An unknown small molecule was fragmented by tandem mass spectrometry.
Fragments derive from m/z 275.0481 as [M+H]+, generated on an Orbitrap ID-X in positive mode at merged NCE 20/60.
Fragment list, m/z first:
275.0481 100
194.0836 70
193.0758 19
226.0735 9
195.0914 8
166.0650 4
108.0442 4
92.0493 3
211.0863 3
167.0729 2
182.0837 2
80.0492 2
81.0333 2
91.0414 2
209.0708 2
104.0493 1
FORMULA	C13H10N2O3S
CLASS	Organoheterocyclic compounds > Benzimidazoles > Phenylbenzimidazoles
SMILES	O=S(=O)(O)c1ccc2nc(-c3ccccc3)[nH]c2c1
NAME	Ensulizole
